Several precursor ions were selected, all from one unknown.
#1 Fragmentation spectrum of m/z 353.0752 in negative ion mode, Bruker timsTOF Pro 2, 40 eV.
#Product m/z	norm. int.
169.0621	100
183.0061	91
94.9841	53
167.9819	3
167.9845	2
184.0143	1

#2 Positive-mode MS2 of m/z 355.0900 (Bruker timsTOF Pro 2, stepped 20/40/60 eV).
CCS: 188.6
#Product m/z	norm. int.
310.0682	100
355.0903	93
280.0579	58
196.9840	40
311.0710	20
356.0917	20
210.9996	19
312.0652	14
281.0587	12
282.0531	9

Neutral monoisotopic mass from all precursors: 354.0825 from 353.0752 as [M-H]-; 354.0827 from 355.0900 as [M+H]+.
formula	C14H18N4O3S2
fragments	from the [M+H]+ precursor, 310.0682 C13H16N3O2S2+, 280.0579 C12H14N3OS2+, 210.9996 C8H7N2OS2+, 196.9840 C7H5N2OS2+
smiles	C1(NC(=O)c2cc3sc(N(C)C)nc3s2)(C(N)=O)CCOCC1
name	N-(4-carbamoyloxan-4-yl)-2-(dimethylamino)thieno[2,3-d][1,3]thiazole-5-carboxamide
